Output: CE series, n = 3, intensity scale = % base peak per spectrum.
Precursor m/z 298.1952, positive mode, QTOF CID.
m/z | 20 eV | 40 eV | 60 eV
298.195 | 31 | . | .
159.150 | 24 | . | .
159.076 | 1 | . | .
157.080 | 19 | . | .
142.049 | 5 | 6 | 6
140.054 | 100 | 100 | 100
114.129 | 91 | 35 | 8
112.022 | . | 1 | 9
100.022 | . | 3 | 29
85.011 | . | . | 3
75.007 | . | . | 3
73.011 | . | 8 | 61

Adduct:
[M+H]+
Q: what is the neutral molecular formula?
C15H27N3OS
Which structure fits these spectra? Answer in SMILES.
CNC(CC(C)(C)C)C(=O)NC(C)(C)c1ncc(C)s1
